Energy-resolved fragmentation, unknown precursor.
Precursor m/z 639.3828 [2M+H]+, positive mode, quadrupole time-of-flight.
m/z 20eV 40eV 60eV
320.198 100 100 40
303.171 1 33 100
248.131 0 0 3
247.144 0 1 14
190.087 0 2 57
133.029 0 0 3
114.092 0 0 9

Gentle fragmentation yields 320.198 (C17H26N3O3+) as the main ion, while stronger fragmentation makes 303.171 (C17H23N2O3+) the main ion.
formula	C17H25N3O3
smiles	N1(C(=O)c2cccc(C(=O)NCCC)c2)CCCOC(CN)C1
